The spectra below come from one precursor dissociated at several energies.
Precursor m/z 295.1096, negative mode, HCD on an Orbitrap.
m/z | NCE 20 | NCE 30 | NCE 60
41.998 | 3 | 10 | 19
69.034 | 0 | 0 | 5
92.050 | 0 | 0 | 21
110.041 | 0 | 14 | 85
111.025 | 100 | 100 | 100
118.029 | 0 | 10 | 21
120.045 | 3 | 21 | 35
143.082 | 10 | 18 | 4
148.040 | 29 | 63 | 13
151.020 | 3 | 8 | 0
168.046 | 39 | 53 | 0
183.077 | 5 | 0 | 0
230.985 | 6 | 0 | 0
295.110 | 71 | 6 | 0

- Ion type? [M-H]-
- Molecular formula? C14H17FN2O4
- Report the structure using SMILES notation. NC(=O)C1(O)CCN(C(=O)COc2ccccc2F)CC1
